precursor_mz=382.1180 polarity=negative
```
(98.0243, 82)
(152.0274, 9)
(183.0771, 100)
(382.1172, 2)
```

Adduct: [M+HCOO]-
Formula: C16H20ClN3O3
Precursor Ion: C17H21ClN3O5-
Smiles: CC(=O)NCCNC(=O)CCC(=O)N1CCc2c(Cl)cccc21
Instrument: Bruker timsTOF Pro 2
Collision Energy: 20/40/60 eV combined
Ccs: 190.5
